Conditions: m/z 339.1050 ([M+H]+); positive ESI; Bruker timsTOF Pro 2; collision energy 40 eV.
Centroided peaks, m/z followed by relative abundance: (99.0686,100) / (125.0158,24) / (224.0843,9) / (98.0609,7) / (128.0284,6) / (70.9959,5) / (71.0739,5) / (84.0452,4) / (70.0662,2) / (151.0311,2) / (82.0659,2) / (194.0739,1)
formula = C15H19ClN4OS
smiles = CN1CCOC(C(NCc2csnn2)c2ccc(Cl)cc2)C1
